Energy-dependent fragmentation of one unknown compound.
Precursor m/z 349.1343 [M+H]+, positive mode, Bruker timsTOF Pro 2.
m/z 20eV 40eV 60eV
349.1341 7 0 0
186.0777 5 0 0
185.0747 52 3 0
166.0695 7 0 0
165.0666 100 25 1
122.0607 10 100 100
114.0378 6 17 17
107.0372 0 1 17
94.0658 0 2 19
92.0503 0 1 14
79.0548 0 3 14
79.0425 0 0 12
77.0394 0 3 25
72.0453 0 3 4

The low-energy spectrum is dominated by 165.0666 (C8H9N2O2+), the high-energy spectrum by 122.0607 (C7H8NO+).
FORMULA: C16H20N4O3S
NAME: N-[(6-methoxypyridin-2-yl)methyl]-2-(4-methyl-1,3-thiazol-2-yl)morpholine-4-carboxamide
SMILES: COc1cccc(CNC(=O)N2CCOC(c3nc(C)cs3)C2)n1
